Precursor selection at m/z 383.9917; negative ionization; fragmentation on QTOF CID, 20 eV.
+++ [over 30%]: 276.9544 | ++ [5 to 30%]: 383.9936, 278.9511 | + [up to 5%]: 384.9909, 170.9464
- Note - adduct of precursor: [M-H]-
- Formula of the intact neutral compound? C15H16BrNO4S
- Structure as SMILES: C(C)COc1cc(S(=O)(=O)Nc2ccccc2O)ccc1Br
